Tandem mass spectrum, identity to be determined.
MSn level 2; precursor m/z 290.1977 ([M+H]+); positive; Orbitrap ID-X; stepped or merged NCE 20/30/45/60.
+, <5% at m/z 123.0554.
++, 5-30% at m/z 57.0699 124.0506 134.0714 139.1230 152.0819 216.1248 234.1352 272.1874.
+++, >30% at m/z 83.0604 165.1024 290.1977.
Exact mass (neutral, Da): 289.1903
Calculated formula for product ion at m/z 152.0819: C7H10N3O+
Which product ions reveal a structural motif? 57.0699 = butyl cation
Top-ranked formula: C15H23N5O
Connectivity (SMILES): CCc1[nH]nc(NC(=O)c2cc(C(C)(C)C)nn2C)c1C
